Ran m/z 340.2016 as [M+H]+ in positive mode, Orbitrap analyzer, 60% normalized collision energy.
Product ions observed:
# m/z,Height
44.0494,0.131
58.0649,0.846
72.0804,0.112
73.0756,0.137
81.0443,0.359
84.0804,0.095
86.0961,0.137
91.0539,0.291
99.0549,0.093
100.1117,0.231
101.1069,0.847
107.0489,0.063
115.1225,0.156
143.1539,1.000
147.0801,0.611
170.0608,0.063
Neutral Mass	339.1958
Precursor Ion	C17H27FN3O3+
Fragments	143.1539 C8H19N2+, 101.1069 C5H13N2+, 91.0539 C7H7+, 81.0443 C4H5N2+, 58.0649 C3H8N+
Formula	C17H26FN3O3
Rdbe	6
Smiles	COc1cc(F)c(NC(=O)N2CCCN(C(C)C)CC2)cc1OC
